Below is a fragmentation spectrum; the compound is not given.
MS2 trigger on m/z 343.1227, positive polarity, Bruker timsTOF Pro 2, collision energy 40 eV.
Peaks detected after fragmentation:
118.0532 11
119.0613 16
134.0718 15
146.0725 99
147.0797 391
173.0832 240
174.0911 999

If [M+H]+ is correct, the neutral compound is 343.1227 - 1.0073 = 342.1154 Da.
77 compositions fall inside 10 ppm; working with C17H18N4O2S (+1.1 ppm; RDBE 11).
Fragments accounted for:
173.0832 C9H9N4+, loss of C8H10O2S
146.0725 C8H8N3+, loss of C9H11NO2S
The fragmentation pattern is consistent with Cc1ccc(C)c(S(=O)(=O)Nc2cccc(-c3ncn(C)n3)c2)c1, formula C17H18N4O2S.
